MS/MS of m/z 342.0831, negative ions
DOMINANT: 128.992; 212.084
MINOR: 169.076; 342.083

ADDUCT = [M-H]-
CANDIDATE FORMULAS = C7H18Cl2F3N7O (+0.5 ppm), C18H15ClFN3O (+4.7 ppm), C16H9N9O (-7.7 ppm); 82 CHNOPSFCl formulas within 10 ppm
FORMULA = C18H15ClFN3O
FRAGMENTS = 212.084 C12H10N3O-; 128.992 C6H3ClF-
SMILES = O=C(NCCc1cnn(-c2ccccc2)c1)c1cc(Cl)ccc1F
INSTRUMENT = Bruker timsTOF Pro 2
COLLISION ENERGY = 20/40 eV combined
CCS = 180.7
